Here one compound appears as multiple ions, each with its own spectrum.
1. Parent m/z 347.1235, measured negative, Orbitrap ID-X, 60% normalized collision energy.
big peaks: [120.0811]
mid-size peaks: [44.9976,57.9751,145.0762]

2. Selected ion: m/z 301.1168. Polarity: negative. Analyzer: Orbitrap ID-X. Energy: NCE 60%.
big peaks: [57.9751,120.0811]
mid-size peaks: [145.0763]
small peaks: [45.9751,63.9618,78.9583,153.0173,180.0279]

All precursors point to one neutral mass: 302.1253 from 347.1235 as [M+HCOO]-; 302.1241 from 301.1168 as [M-H]-.
Chemical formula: C17H19FN2S
What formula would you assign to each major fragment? from the [M+HCOO]- precursor, 57.9751 CNS-
Structure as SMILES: Cc1ccc(C)c(NC(=S)NCCc2ccc(F)cc2)c1
Give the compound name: 1-(2,5-dimethylphenyl)-3-[2-(4-fluorophenyl)ethyl]thiourea
